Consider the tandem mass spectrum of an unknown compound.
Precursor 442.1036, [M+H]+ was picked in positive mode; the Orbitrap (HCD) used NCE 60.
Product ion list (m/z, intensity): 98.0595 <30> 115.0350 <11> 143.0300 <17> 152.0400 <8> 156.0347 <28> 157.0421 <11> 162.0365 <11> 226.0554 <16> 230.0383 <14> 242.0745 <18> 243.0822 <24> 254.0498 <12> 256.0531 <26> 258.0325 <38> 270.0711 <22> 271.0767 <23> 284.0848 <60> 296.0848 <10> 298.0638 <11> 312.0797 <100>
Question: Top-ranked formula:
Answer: C22H17F2N3O3S
Question: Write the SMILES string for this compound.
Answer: Cc1nc2scc(-c3cccc(NC(=O)COc4ccc(F)cc4F)c3)n2c(=O)c1C
